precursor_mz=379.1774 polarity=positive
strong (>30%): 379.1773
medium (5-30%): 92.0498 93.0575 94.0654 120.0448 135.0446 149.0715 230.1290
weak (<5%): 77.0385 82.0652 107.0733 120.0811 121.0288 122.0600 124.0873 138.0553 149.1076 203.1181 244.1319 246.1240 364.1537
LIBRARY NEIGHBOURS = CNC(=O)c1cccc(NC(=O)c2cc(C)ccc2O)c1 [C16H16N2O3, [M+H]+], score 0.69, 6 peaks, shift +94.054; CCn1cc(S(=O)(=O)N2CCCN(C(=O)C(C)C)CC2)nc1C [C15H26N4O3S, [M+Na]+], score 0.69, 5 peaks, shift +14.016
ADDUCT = [M+H]+
CANDIDATE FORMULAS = C10H27FN6O6S (+1.2 ppm), C21H22N4O3 (+2.5 ppm), C19H24F2N4S (+3.0 ppm), C12H29Cl2FN6O2 (-3.1 ppm), C18H23F5N2O (-7.8 ppm); 85 CHNOPSFCl formulas within 10 ppm
FORMULA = C21H22N4O3
SMILES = COc1ccccc1-c1nc(C2CCN(C(=O)c3ccnc(C)c3)CC2)no1
NAME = 4-{4-[5-(2-methoxyphenyl)-1,2,4-oxadiazol-3-yl]piperidine-1-carbonyl}-2-methylpyridine
INSTRUMENT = Bruker timsTOF Pro 2
COLLISION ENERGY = stepped 20/40/60 eV
CCS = 198.1
